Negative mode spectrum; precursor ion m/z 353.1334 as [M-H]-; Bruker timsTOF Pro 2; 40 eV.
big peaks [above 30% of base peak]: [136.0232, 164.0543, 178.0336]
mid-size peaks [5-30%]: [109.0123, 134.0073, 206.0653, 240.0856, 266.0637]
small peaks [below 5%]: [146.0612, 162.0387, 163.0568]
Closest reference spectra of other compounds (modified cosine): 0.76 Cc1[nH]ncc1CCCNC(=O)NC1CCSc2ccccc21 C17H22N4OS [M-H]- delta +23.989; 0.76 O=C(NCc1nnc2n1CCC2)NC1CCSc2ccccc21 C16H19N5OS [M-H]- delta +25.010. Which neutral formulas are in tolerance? C18H16F2N6 (+0.6 ppm), C20H22N2O2S (+1.3 ppm), C15H23ClN6S (+3.8 ppm), C11H21F2N6O3P (+7.3 ppm); 77 CHNOPSFCl formulas within 10 ppm. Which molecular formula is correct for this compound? C20H22N2O2S. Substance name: N-(3,4-dihydro-2H-1-benzothiopyran-4-yl)-3-acetamido-3-phenylpropanamide. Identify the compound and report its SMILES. CC(=O)NC(CC(=O)NC1CCSc2ccccc21)c1ccccc1.
